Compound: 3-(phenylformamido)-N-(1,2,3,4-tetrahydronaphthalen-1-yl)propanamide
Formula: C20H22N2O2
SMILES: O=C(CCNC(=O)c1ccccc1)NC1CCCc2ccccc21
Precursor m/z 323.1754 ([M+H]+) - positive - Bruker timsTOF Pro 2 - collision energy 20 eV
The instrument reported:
strong (>30%): 176.0715 [C10H10NO2+] 131.0861 [C10H11+]
medium (5-30%): 193.0980 [C10H13N2O2+] 105.0339 [C7H5O+] 134.0607 [C8H8NO+]
Collision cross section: 185.9
